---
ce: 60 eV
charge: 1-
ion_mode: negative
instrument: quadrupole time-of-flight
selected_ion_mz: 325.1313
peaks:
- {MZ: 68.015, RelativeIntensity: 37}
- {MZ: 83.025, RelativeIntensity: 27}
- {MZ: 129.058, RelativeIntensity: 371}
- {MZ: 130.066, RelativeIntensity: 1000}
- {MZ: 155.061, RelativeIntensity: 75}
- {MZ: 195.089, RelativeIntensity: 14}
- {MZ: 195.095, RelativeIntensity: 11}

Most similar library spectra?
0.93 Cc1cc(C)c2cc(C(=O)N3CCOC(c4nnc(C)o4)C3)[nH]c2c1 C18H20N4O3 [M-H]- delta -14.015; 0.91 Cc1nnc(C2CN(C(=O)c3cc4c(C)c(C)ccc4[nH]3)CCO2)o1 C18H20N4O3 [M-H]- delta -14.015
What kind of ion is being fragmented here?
[M-H]-
Monoisotopic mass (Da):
326.1379
Which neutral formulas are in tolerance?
C17H18N4O3 (+2.1 ppm), C12H24FN2O5P (-6.5 ppm), C15H17F3N4O (+9.6 ppm); 45 CHNOPSFCl formulas within 10 ppm
Formula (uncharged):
C17H18N4O3
Degree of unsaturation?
11
Which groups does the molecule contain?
amide; benzene ring; indole; morpholine
Common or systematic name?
6-methyl-2-[2-(5-methyl-1,3,4-oxadiazol-2-yl)morpholine-4-carbonyl]-1H-indole
Structure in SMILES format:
n1nc(C2CN(C(=O)c3cc4ccc(C)cc4[nH]3)CCO2)oc1C
